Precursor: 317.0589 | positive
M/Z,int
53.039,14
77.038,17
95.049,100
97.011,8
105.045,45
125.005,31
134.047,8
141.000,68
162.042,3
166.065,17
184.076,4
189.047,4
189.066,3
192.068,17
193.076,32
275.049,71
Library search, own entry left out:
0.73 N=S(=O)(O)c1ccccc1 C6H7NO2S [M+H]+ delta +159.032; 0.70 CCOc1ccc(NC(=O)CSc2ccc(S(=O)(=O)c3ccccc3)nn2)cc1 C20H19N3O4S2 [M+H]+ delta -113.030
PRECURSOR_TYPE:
[M+H]+
Monoisotopic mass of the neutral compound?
316.0518
From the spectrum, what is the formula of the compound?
C15H12N2O4S
Can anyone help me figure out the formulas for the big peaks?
275.049 C13H11N2O3S+; 141.000 C6H5O2S+; 125.005 C6H5OS+
Identify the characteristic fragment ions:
77.038 = phenyl
2D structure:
COC(=O)c1ccc2c(ccn2S(=O)(=O)c2ccccc2)n1
MS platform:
Orbitrap ID-X
Energy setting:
NCE 60%
